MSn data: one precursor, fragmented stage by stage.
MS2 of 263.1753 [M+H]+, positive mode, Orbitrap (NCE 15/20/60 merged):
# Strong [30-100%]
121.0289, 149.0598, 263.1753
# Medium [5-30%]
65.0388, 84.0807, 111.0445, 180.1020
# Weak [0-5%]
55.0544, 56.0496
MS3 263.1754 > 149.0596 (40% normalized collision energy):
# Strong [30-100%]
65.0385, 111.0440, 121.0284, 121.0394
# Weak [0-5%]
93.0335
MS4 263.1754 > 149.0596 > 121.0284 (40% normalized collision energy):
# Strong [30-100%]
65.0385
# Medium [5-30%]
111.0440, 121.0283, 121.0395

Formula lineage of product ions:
C15H23N2O2+ -(C6H14N2)-> C9H9O2+ -(C2H4)-> C7H5O2+
Q: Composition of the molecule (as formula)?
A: C15H22N2O2
Q: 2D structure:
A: CCOc1ccc(C(=O)N(C)C2CCNCC2)cc1
